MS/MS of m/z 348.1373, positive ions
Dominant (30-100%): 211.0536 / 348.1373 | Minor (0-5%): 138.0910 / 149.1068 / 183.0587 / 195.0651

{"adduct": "[M+H]+", "formula": "C17H21N3O3S", "smiles": "CC(=O)c1cccc(S(=O)(=O)N2CCCC(c3ccn(C)n3)C2)c1", "instrument": "Orbitrap ID-X", "collision_energy": "20% (normalized)"}
